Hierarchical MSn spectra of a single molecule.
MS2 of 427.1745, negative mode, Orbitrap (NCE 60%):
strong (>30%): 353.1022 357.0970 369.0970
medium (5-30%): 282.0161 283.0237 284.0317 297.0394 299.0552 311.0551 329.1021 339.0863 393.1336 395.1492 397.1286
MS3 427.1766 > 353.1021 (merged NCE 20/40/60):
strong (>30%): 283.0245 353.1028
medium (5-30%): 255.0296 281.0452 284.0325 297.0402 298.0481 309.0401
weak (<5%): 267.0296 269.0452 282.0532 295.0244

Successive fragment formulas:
C24H27O7- -(C4H10O)-> C20H17O6-
{"adduct": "[M-H]-", "formula": "C24H28O7", "np_class": "Shikimates and Phenylpropanoids > Xanthones", "smiles": "COc1c(O)cc2oc3cc(O)c(CCC(C)(C)O)c(O)c3c(=O)c2c1CC=C(C)C", "name": "Cratoxylone", "main_family": "Clusiaceae"}
